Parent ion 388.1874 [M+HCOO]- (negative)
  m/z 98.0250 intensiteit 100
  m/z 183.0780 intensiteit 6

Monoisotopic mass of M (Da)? 343.1896. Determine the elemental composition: C19H25N3O3. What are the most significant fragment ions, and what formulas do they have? 183.0780 C8H11N2O3-, 98.0250 C4H4NO2-. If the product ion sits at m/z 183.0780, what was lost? C12H15NO2. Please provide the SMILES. CC(=O)NCCNC(=O)CCC(=O)N1CC=C(c2ccccc2)CC1. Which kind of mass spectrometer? Bruker timsTOF Pro 2. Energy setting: 40 eV. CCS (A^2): 198.5.
